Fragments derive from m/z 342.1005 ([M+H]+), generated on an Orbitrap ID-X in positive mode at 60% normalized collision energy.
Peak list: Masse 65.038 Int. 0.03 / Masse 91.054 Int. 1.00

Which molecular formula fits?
C18H16ClN3O2
Deduced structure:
c1nn(Cc2ccccc2)cc1NC(=O)COc1ccccc1Cl
State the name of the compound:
N-(1-benzyl-1H-pyrazol-4-yl)-2-(2-chlorophenoxy)acetamide
